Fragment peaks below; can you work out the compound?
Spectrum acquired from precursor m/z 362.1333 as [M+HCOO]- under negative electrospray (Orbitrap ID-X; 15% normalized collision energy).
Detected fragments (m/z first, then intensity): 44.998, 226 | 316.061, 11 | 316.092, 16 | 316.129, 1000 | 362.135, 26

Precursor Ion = C15H19F3N3O4-
Fragments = 316.129 C14H17F3N3O2-
Formula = C14H18F3N3O2
Rdbe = 6
Groups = amide, tertiary amine, pyridine, piperidine, trifluoromethyl
Smiles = C1CN(CC(F)(F)F)CCC1NC(=O)c1ccc(=O)n(C)c1
